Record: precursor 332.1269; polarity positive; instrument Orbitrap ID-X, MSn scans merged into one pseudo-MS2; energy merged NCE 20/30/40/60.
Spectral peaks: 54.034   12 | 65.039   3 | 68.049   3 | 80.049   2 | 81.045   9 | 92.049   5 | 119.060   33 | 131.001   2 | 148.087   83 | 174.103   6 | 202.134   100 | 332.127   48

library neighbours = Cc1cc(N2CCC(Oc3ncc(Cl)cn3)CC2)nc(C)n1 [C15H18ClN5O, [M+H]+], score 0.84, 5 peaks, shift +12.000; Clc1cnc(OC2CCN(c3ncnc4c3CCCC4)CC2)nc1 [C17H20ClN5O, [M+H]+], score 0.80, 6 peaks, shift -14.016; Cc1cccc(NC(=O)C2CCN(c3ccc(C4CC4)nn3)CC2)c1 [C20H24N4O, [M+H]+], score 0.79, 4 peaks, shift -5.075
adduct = [M+H]+
formula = C16H18ClN5O
fragments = 202.134 C12H16N3+; 148.087 C8H10N3+; 119.060 C7H7N2+
smiles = Clc1cnc(OC2CCN(c3ccnc(C4CC4)n3)CC2)nc1
